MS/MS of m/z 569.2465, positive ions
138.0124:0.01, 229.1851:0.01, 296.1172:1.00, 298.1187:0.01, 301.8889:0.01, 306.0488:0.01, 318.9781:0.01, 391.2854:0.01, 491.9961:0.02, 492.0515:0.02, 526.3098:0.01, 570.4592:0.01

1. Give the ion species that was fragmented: [2M+Na]+
2. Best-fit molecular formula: C15H16FN3O
3. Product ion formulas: 296.1172 C15H16FN3NaO+
4. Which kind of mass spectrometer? Bruker timsTOF Pro 2
5. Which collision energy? 20 eV
6. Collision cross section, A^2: 249.8
